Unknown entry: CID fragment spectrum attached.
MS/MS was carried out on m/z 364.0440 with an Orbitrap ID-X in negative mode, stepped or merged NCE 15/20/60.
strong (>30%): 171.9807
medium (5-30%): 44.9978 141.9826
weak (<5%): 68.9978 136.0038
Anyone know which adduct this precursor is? [M+HCOO]-. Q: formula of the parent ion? C13H15ClNO9-. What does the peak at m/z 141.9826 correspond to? C6H3ClO2-. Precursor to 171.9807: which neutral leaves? C7H12O6. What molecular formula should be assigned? C12H14ClNO7. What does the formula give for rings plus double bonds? 6. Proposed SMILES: CC1OC(Oc2ccc([N+](=O)[O-])cc2Cl)C(O)C(O)C1O.
